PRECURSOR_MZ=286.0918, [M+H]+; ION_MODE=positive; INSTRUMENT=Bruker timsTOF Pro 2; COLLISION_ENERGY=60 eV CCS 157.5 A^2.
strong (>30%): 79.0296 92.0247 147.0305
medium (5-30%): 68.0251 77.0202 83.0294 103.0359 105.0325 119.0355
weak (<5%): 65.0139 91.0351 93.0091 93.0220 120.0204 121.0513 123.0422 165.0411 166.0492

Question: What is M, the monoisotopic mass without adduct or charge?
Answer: 285.0837
Question: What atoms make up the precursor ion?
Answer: C11H11F3N5O+
Question: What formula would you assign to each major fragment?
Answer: 147.0305 C6H3N4O+; 119.0355 C5H3N4+; 103.0359 C5H5F2+; 83.0294 C5H4F+; 77.0202 C3H3F2+
Question: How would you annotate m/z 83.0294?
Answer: C5H4F+
Question: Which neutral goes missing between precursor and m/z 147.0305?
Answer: C5H8F3N
Question: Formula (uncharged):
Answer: C11H10F3N5O
Question: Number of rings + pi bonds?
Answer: 8
Question: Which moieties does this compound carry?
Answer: amide; pyrrolidine; pyrimidine; trifluoromethyl
Question: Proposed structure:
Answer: O=C(c1nc2ncccn2n1)N1CCC(C(F)(F)F)C1
